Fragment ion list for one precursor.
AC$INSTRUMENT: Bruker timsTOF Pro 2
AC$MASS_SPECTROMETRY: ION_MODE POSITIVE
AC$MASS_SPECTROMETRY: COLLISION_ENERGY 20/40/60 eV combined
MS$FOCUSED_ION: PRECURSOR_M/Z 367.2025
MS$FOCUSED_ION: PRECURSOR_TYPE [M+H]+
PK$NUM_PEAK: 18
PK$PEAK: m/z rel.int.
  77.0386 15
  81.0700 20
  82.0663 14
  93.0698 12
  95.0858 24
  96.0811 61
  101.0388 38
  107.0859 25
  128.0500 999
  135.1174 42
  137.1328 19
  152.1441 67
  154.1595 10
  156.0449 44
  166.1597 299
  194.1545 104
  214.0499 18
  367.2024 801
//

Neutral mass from [M+H]+: 367.2025 - 1.0073 = 366.1952 Da.
With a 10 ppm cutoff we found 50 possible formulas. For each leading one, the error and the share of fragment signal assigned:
C15H26N8OS +0.5 ppm, 98%
C22H26N2O3 +2.4 ppm, 99%
C16H27N6O2P +5.2 ppm, 99%
C15H23FN8O2 +6.6 ppm, 98%
C17H24F2N6O -7.5 ppm, 98%
Tied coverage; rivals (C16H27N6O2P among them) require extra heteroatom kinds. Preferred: C22H26N2O3, +2.4 ppm, RDBE 11.
Fragment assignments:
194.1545 C12H20NO+, loss of C10H7NO2
166.1597 C11H20N+, loss of C11H7NO3
156.0449 C10H6NO+, loss of C12H21NO2
152.1441 C10H18N+, loss of C12H9NO3
135.1174 C10H15+, loss of C12H12N2O3
128.0500 C9H6N+, loss of C13H21NO3
96.0811 C6H10N+, loss of C16H17NO3
Which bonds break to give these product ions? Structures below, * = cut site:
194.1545 *CC(=O)N1CC2(C)CC1CC(C)(C)C2
156.0449 *C(=O)c1ccc2ccccc2n1
152.1441 *N1CC2(C)CC1CC(C)(C)C2
135.1174 *CC1(C)CC(*)CC(C)(C)C1
So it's C(=O)(OCC(=O)N1CC2(C)CC1CC(C)(C)C2)c1ccc2ccccc2n1, which fits C22H26N2O3.
